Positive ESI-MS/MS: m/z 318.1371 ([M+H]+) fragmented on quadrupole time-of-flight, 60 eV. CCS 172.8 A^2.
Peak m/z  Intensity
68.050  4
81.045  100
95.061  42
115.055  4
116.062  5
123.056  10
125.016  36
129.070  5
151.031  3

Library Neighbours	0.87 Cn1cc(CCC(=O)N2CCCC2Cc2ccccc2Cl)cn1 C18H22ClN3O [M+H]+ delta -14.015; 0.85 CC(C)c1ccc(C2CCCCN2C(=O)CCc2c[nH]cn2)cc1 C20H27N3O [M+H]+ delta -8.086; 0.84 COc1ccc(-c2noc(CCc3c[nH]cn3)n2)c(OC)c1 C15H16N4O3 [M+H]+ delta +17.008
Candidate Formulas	C17H20ClN3O (+1.1 ppm), C13H21FN3O3P (-2.0 ppm), C15H16FN5O2 (+3.2 ppm), C12H20ClF4N3 (+5.2 ppm), C18H23NS2 (+8.3 ppm); 43 CHNOPSFCl formulas within 10 ppm
Formula	C17H20ClN3O
Fragments	125.016 C7H6Cl+, 95.061 C5H7N2+, 81.045 C4H5N2+
Smiles	O=C(CCc1c[nH]cn1)N1CCCC1Cc1ccccc1Cl
